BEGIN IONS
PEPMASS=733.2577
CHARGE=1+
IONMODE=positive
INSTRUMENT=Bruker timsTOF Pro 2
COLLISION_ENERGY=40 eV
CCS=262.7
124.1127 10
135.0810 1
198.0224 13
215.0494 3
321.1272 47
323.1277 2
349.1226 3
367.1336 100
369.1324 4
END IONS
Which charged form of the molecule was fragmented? [2M+H]+. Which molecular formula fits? C17H22N2O5S. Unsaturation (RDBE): 8. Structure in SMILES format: CNS(=O)(=O)c1ccc(C(=O)N2C(C(=O)O)CC3CCCCC32)cc1. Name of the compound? 1-[4-(methylsulfamoyl)benzoyl]-octahydro-1H-indole-2-carboxylic acid.
